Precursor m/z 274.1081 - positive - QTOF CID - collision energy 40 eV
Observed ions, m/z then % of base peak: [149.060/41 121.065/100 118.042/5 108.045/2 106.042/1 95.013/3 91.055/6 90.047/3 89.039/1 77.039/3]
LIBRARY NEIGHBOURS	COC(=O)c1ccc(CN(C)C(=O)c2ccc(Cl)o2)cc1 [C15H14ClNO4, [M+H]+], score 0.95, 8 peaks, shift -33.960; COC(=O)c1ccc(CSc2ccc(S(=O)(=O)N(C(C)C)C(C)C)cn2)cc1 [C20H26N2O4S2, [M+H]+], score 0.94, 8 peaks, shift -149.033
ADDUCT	[M+H]+
FORMULA	C15H15NO4
GROUPS	ester; amide; methoxy; benzene ring; furan
SMILES	COC(=O)c1ccc(CN(C)C(=O)c2ccco2)cc1
